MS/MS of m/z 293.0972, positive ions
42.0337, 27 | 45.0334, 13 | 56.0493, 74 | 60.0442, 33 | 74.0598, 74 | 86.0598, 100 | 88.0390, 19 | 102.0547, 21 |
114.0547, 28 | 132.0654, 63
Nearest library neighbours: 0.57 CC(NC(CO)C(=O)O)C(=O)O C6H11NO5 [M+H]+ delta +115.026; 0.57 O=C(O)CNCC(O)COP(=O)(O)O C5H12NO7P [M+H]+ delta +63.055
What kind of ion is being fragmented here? [M+H]+
What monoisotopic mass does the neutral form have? 292.0907
Which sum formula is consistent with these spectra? C10H16N2O8
Fragment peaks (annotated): 86.0598 C4H8NO+; 74.0598 C3H8NO+; 56.0493 C3H6N+
Compute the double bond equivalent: 4
What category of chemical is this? Tetracarboxylic acids and derivatives
Proposed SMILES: C(C(=O)O)N(CCN(CC(=O)O)CC(=O)O)CC(=O)O
Title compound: EDTA
Instrument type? Orbitrap ID-X
Collision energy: NCE 60
